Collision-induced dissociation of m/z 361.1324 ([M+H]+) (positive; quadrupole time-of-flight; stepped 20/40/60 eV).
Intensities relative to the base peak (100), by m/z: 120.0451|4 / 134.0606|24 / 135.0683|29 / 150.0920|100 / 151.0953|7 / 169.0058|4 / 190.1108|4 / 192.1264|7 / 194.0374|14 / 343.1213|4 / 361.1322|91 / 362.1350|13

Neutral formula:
C19H21ClN2O3
Which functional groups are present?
carboxylic acid, methoxy, tertiary amine, aniline nitrogen, benzene ring, piperazine, aryl chloride
Give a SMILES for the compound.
COc1ccccc1N1CCN(Cc2c(Cl)cccc2C(=O)O)CC1
